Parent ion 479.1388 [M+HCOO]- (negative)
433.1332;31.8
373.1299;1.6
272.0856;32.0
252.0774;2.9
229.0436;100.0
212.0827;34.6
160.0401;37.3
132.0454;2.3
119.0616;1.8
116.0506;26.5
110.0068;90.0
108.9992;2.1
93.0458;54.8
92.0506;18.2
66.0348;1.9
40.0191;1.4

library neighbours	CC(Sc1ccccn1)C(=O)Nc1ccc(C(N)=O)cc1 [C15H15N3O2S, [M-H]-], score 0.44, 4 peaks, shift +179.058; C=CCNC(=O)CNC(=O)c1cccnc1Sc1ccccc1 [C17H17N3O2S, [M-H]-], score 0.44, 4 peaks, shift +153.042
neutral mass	434.1413
formula	C23H22N4O3S
smiles	O=C(CNC(=O)c1ccccc1)NCCSc1ccc(C(=O)Nc2ccccc2)cn1
name	N-PHENYL-6-({2-[2-(PHENYLFORMAMIDO)ACETAMIDO]ETHYL}SULFANYL)PYRIDINE-3-CARBOXAMIDE
instrument	Orbitrap ID-X, MSn scans merged into one pseudo-MS2
collision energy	NCE 15/20/40/60 merged
